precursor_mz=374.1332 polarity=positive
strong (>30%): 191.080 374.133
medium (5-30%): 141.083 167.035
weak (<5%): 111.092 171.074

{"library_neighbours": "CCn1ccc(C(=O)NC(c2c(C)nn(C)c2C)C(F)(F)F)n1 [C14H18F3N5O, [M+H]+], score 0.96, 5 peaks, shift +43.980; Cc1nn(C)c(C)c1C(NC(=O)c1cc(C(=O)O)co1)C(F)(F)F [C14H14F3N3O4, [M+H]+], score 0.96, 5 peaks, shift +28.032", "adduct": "[M+H]+", "formula": "C16H18F3N3O4", "precursor_ion": "C16H19F3N3O4+", "smiles": "CCc1oc(C(=O)NC(c2c(C)nn(C)c2C)C(F)(F)F)cc1C(=O)O", "instrument": "Bruker timsTOF Pro 2", "collision_energy": "stepped 20/40/60 eV", "ccs": "188.9"}
